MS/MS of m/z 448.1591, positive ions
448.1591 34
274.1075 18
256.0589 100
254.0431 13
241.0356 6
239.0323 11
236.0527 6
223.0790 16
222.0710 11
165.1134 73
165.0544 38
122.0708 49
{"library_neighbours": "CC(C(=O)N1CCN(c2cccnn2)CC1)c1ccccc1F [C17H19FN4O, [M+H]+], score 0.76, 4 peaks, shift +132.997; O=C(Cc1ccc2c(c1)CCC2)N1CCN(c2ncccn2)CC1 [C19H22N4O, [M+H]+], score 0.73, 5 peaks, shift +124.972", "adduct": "[M+H]+", "neutral_mass": "447.1529", "formula": "C24H22FN5OS", "precursor_ion": "C24H23FN5OS+", "fragments": "274.1075 C16H12N5+, 256.0589 C15H11FNS+, 254.0431 C15H9FNS+, 165.1134 C8H13N4+, 122.0708 C6H8N3+", "name": "2-{2-[(3-FLUOROPHENYL)SULFANYL]-1H-INDOL-3-YL}-1-[4-(PYRIMIDIN-2-YL)PIPERAZIN-1-YL]ETHAN-1-ONE", "smiles": "c1cnc(N2CCN(C(=O)Cc3c(Sc4cccc(F)c4)[nH]c4ccccc34)CC2)nc1", "instrument": "Orbitrap ID-X", "collision_energy": "stepped or merged NCE 20/30/60"}
